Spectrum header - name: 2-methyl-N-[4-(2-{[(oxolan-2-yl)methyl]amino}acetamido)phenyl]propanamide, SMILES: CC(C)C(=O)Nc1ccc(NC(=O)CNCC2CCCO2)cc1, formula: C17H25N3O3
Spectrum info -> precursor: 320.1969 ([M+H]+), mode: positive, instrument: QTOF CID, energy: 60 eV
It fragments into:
67.0542 129
68.0496 133
70.0653 999
77.0386 53
80.0499 117
81.0567 97
83.0493 148
84.0808 83
85.0648 146
92.0497 127
94.0660 89
96.0814 185
109.0765 271
114.0919 168
121.0760 65
179.1200 65
